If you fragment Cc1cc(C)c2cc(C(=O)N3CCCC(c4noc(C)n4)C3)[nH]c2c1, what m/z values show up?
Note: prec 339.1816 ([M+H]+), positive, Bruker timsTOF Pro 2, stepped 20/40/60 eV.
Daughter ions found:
HIGH	117.071 168.114 [C8H14N3O+] 172.077 [C11H10NO+] 194.093 [C9H12N3O2+]
MID	109.076 [C6H9N2+] 126.103 [C6H12N3+] 144.081 [C10H10N+] 339.182 [C19H23N4O2+]
LOW	91.055 115.055 [C9H7+] 152.082 [C7H10N3O+]
Ion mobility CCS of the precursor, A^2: 185.1
